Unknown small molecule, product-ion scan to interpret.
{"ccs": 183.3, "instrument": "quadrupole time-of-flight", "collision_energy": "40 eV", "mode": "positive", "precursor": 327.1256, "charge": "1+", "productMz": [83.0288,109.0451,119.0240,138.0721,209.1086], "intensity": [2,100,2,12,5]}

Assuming [M+H]+, what neutral mass results? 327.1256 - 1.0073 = 326.1183 Da.
56 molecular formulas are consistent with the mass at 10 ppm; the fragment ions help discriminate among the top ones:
C10H15FN10S -0.8 ppm, 100%
C17H15FN4O2 +1.3 ppm, 100%
C12H18F4N4S -1.6 ppm, 100%
C14H16F2N4O3 -2.2 ppm, 100%
Fragment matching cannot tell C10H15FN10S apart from C17H15FN4O2; the correct formula is C17H15FN4O2 (+1.3 ppm, RDBE 12).
Taking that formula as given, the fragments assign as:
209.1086 C11H14FN2O+, loss of C6H2N2O
138.0721 C8H9FN+, loss of C9H7N3O2
109.0451 C7H6F+, loss of C10H10N4O2; fluorobenzyl
The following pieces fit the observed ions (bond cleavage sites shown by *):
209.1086 *NC1CCN(Cc2ccc(F)cc2)C1=O
138.0721 *CN(*)Cc1ccc(F)cc1
109.0451 *Cc1ccc(F)cc1
Formula C17H15FN4O2 - structure N#Cc1c[nH]c(C(=O)NC2CCN(Cc3ccc(F)cc3)C2=O)c1.
